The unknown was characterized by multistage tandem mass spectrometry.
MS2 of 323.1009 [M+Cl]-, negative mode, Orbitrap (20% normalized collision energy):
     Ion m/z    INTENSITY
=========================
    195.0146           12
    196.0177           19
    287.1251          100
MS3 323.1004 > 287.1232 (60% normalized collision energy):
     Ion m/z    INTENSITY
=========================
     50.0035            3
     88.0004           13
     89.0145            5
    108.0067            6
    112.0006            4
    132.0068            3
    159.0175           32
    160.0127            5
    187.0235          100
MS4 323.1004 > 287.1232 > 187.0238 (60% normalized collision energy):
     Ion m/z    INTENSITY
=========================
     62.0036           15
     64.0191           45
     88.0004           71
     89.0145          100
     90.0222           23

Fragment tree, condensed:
C11H15ClF3N6- -(ClH)-> C11H14F3N6- -(C5H12N2)-> C6H2F3N4-
FORMULA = C11H15F3N6
SMILES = CCN(C)CCNc1ccc2nnc(C(F)(F)F)n2n1
